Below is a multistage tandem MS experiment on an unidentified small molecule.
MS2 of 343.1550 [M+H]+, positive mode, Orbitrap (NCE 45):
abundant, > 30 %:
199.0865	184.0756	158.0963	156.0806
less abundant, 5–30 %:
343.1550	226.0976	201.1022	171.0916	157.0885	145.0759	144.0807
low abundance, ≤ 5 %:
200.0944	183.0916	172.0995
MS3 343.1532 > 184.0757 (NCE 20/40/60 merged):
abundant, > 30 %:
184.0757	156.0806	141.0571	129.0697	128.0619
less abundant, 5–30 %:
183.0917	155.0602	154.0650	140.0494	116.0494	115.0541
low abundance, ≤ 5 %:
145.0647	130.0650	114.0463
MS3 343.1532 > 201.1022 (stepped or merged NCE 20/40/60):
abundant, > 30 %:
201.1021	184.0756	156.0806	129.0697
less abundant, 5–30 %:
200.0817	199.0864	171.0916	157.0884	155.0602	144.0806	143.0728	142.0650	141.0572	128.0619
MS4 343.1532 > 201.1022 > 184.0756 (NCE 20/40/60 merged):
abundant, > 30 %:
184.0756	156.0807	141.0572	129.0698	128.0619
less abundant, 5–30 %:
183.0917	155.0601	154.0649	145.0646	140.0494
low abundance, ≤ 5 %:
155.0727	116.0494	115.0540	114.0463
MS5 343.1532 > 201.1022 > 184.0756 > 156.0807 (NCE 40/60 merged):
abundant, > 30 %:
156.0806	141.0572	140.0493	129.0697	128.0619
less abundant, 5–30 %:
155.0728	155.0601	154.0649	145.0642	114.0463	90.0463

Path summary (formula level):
C21H19N4O+ -(C9H9N3)-> C12H10NO+
C21H19N4O+ -(C9H6N2)-> C12H13N2O+ -(H3N)-> C12H10NO+ -(CO)-> C11H10N+
{"formula": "C21H18N4O", "smiles": "Cc1ccc2nc(C)c(C(=O)NN=Cc3c[nH]c4ccccc34)cc2c1"}
